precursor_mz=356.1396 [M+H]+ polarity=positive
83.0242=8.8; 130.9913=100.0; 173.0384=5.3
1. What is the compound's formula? C14H21N5O4S
2. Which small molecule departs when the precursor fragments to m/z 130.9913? C11H19N3O2
3. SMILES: COC1CC(c2nc(C)no2)N(S(=O)(=O)c2cnn(C(C)C)c2)C1
4. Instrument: Bruker timsTOF Pro 2
5. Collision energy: 60 eV
6. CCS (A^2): 176.9
